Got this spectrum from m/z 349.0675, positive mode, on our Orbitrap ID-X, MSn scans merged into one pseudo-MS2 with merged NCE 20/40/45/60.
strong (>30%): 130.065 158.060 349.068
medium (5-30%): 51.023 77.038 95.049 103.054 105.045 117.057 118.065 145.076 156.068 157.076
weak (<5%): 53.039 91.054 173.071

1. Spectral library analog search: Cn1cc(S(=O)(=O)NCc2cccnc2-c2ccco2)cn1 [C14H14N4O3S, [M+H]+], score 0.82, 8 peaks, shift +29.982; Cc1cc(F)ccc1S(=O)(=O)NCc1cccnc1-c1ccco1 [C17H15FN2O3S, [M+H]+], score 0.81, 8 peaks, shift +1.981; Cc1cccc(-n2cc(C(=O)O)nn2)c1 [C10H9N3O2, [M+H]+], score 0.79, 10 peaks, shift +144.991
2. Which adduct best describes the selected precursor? [M+H]+
3. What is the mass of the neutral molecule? 348.0602
4. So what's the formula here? C16H16N2O3S2
5. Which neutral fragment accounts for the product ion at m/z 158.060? C6H9NO2S2
6. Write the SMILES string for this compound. c1(CC)ccc(S(=O)(=O)NCc2cccnc2-c2ccco2)s1
